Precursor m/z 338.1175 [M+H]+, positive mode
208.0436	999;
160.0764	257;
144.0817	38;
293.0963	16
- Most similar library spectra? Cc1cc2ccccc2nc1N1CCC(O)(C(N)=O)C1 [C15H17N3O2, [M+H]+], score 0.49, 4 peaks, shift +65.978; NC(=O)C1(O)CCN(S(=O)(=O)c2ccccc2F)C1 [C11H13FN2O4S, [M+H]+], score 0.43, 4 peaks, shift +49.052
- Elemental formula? C15H19N3O4S
- Deduce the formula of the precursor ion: C15H20N3O4S+
- Please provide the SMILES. Cc1c(S(=O)(=O)N2CCOCC2C(N)=O)c2ccccc2n1C
- Identify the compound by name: 4-[(1,2-dimethyl-1H-indol-3-yl)sulfonyl]morpholine-3-carboxamide
- MS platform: Bruker timsTOF Pro 2
- Collision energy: 20 eV
- Collision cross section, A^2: 166.5
